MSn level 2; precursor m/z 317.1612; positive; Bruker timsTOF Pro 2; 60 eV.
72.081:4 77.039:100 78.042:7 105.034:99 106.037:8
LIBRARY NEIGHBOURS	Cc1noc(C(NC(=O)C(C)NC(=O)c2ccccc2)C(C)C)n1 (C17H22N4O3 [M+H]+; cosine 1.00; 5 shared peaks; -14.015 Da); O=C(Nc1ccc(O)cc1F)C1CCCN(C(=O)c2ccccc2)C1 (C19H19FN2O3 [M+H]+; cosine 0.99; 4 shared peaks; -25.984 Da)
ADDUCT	[M+H]+
FORMULA	C16H20N4O3
DIAGNOSTIC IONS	105.034 = benzoyl; 77.039 = phenyl
SMILES	Cc1noc(C(NC(=O)CNC(=O)c2ccccc2)C(C)C)n1
